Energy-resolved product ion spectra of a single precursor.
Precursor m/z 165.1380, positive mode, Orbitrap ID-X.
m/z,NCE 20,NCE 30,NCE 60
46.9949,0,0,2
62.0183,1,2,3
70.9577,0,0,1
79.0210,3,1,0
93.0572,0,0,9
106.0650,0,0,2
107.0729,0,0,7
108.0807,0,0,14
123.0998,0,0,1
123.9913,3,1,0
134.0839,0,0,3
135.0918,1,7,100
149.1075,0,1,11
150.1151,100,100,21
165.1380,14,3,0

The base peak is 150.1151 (C9H14N2+) when the collision energy is low and 135.0918 (C8H11N2+) when it is high.
Note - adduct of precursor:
[M+H]+
Provide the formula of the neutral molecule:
C10H16N2
Which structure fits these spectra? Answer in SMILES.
CN(C)c1ccc(N(C)C)cc1
